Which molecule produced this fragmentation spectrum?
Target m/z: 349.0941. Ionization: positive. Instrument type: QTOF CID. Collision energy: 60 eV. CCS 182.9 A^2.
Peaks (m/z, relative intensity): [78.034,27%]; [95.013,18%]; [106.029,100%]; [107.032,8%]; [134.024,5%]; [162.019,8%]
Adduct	[M+H]+
Formula	C18H12N4O4
Smiles	O=C(Nc1ccc(Oc2ncccn2)cc1)c1ncoc1-c1ccco1
